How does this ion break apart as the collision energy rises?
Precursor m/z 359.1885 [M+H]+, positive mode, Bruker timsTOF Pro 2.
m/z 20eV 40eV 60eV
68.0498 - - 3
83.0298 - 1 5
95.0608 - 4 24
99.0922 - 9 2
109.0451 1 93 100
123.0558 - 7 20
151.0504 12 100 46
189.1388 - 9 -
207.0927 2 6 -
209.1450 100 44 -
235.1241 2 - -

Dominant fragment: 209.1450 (C12H18FN2+) at low energy, 109.0451 (C7H6F+) at high energy.
FRAGMENTS	209.1450 C12H18FN2+, 151.0504 C7H7N2O2+, 123.0558 C6H7N2O+, 109.0451 C7H6F+, 95.0608 C5H7N2+
FORMULA	C19H23FN4O2
SMILES	Cn1cccc(NC(=O)N2CCCN(Cc3ccc(F)cc3)CC2)c1=O
